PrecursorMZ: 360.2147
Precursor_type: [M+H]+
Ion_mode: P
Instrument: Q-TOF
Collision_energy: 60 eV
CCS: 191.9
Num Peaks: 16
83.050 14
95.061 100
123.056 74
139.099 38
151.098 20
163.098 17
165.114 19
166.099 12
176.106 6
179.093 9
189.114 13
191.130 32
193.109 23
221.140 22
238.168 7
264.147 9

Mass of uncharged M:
359.2070
Formula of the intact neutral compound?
C17H25N7O2
Parent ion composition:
C17H26N7O2+
MS2 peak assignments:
221.140 C11H17N4O+; 193.109 C9H13N4O+; 191.130 C10H15N4+; 165.114 C8H13N4+; 151.098 C7H11N4+; 139.099 C6H11N4+; 123.056 C6H7N2O+; 95.061 C5H7N2+
Structure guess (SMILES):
Cc1nccn1CC(=O)NC1CCOCC1Nc1cc(N(C)C)ncn1
